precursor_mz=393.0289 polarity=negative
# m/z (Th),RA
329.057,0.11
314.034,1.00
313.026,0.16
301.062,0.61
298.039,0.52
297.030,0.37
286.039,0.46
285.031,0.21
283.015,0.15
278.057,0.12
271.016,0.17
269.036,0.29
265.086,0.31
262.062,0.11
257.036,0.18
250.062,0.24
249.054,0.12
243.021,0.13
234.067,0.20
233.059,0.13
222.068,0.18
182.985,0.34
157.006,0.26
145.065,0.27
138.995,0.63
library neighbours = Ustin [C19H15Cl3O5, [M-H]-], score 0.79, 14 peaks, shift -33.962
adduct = [M-H]-
formula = C19H16Cl2O5
fragments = 314.034 C17H11ClO4-, 301.062 C17H14ClO3-, 138.995 C7H4ClO-
smiles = CC=C(C)c1c(Cl)c(O)c(C)c2c1Oc1cc(O)c(Cl)c(C)c1C(=O)O2
name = Ustin II
instrument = Orbitrap ID-X
collision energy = NCE 60
